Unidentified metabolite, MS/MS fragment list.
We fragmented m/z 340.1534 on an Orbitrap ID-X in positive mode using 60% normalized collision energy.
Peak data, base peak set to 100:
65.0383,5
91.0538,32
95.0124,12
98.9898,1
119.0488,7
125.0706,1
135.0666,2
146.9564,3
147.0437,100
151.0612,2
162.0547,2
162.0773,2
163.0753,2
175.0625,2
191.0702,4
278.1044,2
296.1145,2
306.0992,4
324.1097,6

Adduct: [M+H]+
Neutral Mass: 339.1471
Diagnostic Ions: 91.0538 = benzyl/tropylium
Formula: C20H21NO4
Groups: amide; benzene ring; furan
Smiles: CC(C)c1ccc(OCC(=O)NCc2ccc(-c3ccco3)o2)cc1
